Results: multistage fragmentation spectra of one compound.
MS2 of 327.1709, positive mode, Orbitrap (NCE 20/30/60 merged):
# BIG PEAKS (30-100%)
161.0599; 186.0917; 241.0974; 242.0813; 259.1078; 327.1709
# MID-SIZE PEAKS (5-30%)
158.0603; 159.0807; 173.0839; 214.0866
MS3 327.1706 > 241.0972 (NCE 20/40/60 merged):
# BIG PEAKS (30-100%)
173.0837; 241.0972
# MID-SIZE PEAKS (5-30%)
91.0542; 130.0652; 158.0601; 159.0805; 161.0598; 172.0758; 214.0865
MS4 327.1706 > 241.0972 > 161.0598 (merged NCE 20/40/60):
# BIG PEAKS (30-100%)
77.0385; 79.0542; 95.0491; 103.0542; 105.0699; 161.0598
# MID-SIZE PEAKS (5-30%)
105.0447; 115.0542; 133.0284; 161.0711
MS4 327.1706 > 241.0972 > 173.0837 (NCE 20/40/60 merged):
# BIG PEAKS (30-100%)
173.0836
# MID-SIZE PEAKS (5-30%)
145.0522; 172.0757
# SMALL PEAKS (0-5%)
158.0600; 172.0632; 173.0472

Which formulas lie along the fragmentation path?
C19H23N2O3+ -(C5H10O)-> C14H13N2O2+ -(C3H2NO)-> C11H11NO+
What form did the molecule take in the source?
[M+H]+
Which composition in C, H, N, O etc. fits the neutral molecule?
C19H22N2O3
What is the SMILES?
CC1Cc2cc(-c3cc(CC(=O)NC4CCCC4)no3)ccc2O1
